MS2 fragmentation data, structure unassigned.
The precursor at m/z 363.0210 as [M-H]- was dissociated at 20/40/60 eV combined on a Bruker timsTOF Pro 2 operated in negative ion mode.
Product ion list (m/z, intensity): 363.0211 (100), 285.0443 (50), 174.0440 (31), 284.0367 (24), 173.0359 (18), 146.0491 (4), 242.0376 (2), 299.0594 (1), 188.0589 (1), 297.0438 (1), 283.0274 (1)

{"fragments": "285.0443 C15H10ClN2O2-, 174.0440 C9H6N2O2-, 173.0359 C9H5N2O2-", "formula": "C16H13ClN2O4S", "rdbe": "11", "smiles": "CS(=O)(=O)Cc1nc2ccc(Oc3ccc(Cl)cc3)cc2c(=O)[nH]1"}
